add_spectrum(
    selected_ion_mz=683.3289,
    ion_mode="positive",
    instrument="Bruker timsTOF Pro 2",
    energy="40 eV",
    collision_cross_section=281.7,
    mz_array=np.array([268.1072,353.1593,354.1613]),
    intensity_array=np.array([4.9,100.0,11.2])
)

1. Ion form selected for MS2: [2M+Na]+
2. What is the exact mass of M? 330.1692
3. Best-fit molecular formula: C17H22N4O3
4. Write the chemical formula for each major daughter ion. 353.1593 C17H22N4NaO3+; 268.1072 C15H14N3O2+
5. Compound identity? 3-[5-(1-cyclopropylethyl)-1,2,4-oxadiazol-3-yl]-5-[(morpholin-4-yl)methyl]-1,2-dihydropyridin-2-one
6. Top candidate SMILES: C(c1c[nH]c(=O)c(-c2noc(C(C)C3CC3)n2)c1)N1CCOCC1
